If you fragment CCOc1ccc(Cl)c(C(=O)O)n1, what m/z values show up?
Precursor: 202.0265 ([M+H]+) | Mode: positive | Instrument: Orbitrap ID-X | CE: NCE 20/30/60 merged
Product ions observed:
127.989[100] [C5H3ClNO+] 72.984[89] 202.026[76] [C8H9ClNO3+] 146.000[34] [C5H5ClNO2+]
156.021[19] [C7H7ClNO+] 173.995[10] [C6H5ClNO3+] 90.010[8] 184.016[6] [C8H7ClNO2+]
99.995[5] [C4H3ClN+] 82.029[4] 166.005[4] [C8H5ClNO+] 65.039[3]
138.055[3] [C7H8NO2+]
